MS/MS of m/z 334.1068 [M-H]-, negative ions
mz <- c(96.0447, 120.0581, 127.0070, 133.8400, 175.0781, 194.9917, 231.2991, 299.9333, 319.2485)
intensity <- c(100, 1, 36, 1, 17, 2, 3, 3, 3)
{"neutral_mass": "335.1149", "formula": "C15H18ClN5O2", "fragments": "127.0070 C5H4ClN2-; 96.0447 C5H6NO-", "name": "N-(5-chloropyridin-3-yl)-2-methyl-2-(1-methyl-1H-pyrazol-4-yl)morpholine-4-carboxamide", "smiles": "Cn1cc(C2(C)CN(C(=O)Nc3cncc(Cl)c3)CCO2)cn1", "instrument": "Bruker timsTOF Pro 2", "collision_energy": "40 eV", "ccs": "196.6"}
